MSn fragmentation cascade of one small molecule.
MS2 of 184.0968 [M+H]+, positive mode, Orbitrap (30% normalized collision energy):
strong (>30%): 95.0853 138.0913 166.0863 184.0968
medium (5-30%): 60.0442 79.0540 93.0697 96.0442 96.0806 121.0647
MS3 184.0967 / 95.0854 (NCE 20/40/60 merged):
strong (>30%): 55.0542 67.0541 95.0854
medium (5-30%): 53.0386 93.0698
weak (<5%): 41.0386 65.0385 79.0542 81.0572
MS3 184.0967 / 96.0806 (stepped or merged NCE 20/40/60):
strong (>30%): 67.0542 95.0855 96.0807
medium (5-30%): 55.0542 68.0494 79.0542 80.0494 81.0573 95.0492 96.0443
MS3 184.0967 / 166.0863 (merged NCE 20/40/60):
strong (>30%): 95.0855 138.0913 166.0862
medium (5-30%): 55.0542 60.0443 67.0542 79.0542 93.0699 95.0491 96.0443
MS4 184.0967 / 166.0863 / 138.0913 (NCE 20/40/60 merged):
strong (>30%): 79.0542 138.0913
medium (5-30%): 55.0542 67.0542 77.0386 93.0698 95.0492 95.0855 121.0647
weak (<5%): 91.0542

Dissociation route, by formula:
C9H14NO3+, minus C2H3NO3 gives C7H11+
C9H14NO3+, minus C3H4O3 gives C6H10N+
C9H14NO3+, minus H2O gives C9H12NO2+, minus CO gives C8H12NO+
Which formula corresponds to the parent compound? C9H13NO3. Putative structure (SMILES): O=C1CC2CCC(C(=O)O)CC2N1.
